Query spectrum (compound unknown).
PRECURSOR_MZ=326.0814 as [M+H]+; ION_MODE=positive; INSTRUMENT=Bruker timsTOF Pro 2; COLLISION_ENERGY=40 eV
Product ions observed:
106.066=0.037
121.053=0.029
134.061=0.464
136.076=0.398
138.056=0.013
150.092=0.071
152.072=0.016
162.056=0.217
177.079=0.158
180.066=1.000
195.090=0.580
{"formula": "C13H15N3O5S", "smiles": "COc1ccc(CCC(=O)O)cc1NS(=O)(=O)c1c[nH]cn1"}
